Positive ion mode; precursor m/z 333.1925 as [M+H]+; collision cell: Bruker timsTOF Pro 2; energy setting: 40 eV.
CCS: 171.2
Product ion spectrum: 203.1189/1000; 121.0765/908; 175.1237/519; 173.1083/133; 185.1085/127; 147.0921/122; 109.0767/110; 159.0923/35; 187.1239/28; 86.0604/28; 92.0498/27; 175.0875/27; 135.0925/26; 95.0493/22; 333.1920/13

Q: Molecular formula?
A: C17H24N4O3
Q: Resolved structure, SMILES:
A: Cc1ccc(N2CCC(C(=O)N3CCOCC3C(N)=O)CC2)nc1
Q: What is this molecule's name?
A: 4-[1-(5-methylpyridin-2-yl)piperidine-4-carbonyl]morpholine-3-carboxamide
